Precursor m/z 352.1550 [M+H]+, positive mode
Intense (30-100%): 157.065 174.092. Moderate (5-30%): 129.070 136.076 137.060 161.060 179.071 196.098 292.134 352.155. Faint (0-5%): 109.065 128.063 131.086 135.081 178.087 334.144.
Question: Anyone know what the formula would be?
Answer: C21H21NO4
Question: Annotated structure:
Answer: c12ccccc1C1C(C2)C1C(=O)NC(CC(=O)O)c1cccc(OC)c1
Question: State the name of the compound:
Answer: 3-({1H,1aH,6H,6aH-cyclopropa[a]inden-1-yl}formamido)-3-(3-methoxyphenyl)propanoic acid
Question: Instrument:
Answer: Bruker timsTOF Pro 2
Question: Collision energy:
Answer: 20 eV
Question: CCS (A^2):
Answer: 191.8
